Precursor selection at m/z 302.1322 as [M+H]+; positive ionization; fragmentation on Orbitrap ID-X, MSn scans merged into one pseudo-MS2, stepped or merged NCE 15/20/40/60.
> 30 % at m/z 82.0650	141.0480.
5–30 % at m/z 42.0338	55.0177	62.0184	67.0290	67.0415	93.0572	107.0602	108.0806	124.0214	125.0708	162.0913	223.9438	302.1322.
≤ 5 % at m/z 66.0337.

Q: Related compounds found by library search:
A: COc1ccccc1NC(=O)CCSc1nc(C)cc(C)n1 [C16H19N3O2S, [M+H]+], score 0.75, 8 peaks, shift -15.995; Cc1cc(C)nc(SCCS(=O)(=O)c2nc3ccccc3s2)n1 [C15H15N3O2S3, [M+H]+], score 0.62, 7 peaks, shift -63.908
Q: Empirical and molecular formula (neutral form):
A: C16H19N3OS
Q: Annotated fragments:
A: 162.0913 C10H12NO+; 141.0480 C6H9N2S+; 124.0214 C6H6NS+; 108.0806 C7H10N+; 107.0602 C6H7N2+; 93.0572 C6H7N+; 62.0184 C2H6S+; 42.0338 C2H4N+
Q: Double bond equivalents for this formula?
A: 9
Q: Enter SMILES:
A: Cc1cccc(NC(=O)CCSc2nc(C)cc(C)n2)c1
